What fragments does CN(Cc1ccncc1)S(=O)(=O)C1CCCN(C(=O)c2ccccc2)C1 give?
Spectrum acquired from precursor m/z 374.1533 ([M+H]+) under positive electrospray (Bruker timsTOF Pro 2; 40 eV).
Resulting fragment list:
77.038=12 C6H5+
80.049=6 C5H6N+
105.033=100 C7H5O+
107.061=24 C6H7N2+
121.076=32 C7H9N2+
122.084=54 C7H10N2+
188.107=12 C12H14NO+
